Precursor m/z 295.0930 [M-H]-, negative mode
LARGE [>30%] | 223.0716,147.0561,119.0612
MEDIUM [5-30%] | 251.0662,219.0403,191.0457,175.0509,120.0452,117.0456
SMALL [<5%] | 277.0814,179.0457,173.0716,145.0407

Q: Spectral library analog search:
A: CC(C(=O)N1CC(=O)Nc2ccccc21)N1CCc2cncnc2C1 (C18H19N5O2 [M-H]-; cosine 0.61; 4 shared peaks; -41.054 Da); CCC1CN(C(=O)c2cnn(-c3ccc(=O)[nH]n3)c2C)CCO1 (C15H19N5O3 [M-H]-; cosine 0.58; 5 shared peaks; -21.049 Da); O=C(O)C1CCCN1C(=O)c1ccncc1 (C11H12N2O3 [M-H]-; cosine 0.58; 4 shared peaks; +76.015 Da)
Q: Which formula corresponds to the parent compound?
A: C13H16N2O6
Q: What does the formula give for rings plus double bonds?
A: 7
Q: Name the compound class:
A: Benzoic acids and derivatives
Q: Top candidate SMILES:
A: COC(=O)C(NC(=O)c1cccc(NC=O)c1O)C(C)O
Q: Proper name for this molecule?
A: N--Formylantimycic acid methyl ester
Q: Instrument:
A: Orbitrap ID-X
Q: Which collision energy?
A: NCE 30
